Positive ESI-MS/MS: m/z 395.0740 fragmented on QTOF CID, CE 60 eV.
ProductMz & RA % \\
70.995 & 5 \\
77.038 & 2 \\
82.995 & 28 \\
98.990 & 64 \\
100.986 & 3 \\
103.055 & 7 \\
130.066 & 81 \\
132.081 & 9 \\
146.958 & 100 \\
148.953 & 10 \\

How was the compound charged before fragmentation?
[M+H]+
Proposed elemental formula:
C17H18N2O5S2
Identify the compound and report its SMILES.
COC(=O)CNC(=O)C1Cc2ccccc2CN1S(=O)(=O)c1cccs1
